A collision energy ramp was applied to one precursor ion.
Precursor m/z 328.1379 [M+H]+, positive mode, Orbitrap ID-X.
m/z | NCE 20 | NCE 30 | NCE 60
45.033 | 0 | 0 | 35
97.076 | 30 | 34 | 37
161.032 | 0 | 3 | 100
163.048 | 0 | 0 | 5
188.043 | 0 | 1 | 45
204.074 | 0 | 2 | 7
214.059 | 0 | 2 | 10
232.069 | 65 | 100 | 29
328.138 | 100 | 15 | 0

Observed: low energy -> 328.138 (C14H17F3N5O+) base peak; high energy -> 161.032 (C6H4F3N2+) base peak.
- Key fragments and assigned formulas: 232.069 C9H9F3N3O+; 188.043 C7H5F3N3+; 161.032 C6H4F3N2+; 97.076 C5H9N2+
- Elemental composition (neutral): C14H16F3N5O
- Give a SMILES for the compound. Cc1cc(C)n(CCNC(=O)c2cc(C(F)(F)F)nc(C)n2)n1
